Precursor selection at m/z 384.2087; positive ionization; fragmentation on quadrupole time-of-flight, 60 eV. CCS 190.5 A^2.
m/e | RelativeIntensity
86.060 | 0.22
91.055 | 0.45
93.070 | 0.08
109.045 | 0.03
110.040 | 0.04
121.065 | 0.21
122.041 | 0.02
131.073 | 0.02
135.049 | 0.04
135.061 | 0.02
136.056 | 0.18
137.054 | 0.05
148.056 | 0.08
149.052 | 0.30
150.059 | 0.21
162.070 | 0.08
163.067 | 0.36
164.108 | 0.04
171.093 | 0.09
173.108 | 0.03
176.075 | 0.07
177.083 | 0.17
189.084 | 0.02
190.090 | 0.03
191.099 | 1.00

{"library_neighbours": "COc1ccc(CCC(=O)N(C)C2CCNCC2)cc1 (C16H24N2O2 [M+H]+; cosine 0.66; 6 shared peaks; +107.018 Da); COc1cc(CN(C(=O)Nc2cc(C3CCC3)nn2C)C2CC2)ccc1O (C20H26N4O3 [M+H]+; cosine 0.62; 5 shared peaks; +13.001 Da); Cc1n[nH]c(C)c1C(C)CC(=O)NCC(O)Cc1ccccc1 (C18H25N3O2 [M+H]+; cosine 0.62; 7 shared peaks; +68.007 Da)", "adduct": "[M+H]+", "formula": "C22H26FN3O2", "diagnostic_ions": "91.055 = benzyl/tropylium", "rdbe": "11", "smiles": "CN(C)C(=O)COc1ccccc1CN1CCN(C2CC2)c2ccc(F)cc21"}
